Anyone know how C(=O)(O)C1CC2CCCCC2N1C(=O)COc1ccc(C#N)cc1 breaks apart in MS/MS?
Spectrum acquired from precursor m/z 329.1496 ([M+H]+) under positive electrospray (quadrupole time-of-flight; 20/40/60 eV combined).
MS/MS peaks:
>30% at m/z 102.034 283.145.
5-30% at m/z 79.055 81.071 91.055 94.066 104.050 107.085 124.112 132.045 255.149 329.150.
Ion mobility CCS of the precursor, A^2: 255.2
